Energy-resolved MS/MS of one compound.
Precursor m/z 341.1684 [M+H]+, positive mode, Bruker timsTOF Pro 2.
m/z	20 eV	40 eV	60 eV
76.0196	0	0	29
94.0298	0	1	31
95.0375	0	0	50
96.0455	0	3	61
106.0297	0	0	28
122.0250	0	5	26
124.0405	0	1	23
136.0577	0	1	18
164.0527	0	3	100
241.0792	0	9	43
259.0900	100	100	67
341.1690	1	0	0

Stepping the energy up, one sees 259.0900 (C11H13F2N2O3+) lose its lead to 164.0527 (C6H8F2NO2+).
1. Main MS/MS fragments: 259.0900 C11H13F2N2O3+; 241.0792 C11H11F2N2O2+; 164.0527 C6H8F2NO2+; 136.0577 C5H8F2NO+
2. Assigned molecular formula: C17H22F2N2O3
3. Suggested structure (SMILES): O=C(c1ccnc(OC2CCCCC2)c1)N1CCOC(C(F)F)C1
